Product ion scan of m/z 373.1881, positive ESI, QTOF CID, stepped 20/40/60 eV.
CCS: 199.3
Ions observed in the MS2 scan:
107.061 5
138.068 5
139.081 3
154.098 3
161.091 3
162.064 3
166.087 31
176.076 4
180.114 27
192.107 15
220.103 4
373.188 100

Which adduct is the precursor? [M+H]+
Molecular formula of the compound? C19H24N4O4
In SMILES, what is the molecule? COCc1cc(N(C)C2CCN(c3cc(OC)cc(OC)c3)C2=O)ncn1
